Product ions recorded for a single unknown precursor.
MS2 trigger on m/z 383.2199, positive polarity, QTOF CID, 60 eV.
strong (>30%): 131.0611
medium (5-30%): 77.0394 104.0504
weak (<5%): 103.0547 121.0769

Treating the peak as [M+H]+ leaves a neutral of 383.2199 - 1.0073 = 382.2126 Da.
Accurate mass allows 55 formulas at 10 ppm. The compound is C20H26N6O2 (+2.4 ppm, 11 rings plus double bonds).
Key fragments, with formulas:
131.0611 C8H7N2+, loss of C12H20N4O2
104.0504 C7H6N+, loss of C13H21N5O2
77.0394 C6H5+, loss of C14H22N6O2; phenyl
Cleaved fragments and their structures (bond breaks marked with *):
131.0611 *Cc1cccc2cn[nH]c12
Candidate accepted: COCCN1C(=O)CC(CNCc2cccc3cn[nH]c23)C1c1cnn(C)c1, C20H26N6O2.
